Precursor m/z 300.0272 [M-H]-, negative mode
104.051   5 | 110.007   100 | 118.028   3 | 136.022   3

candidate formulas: C14H11N3OS2 (+0.4 ppm), C12H12ClNO6 (-2.8 ppm), C12H8N5O3P (-6.6 ppm), C8H16ClN3O3S2 (+7.7 ppm); 61 CHNOPSFCl formulas within 10 ppm
formula: C14H11N3OS2
rdbe: 11
smiles: N#Cc1ccsc1N1CCC(Sc2ccncc2)C1=O
instrument: Bruker timsTOF Pro 2
collision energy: 60 eV
ccs: 166.1
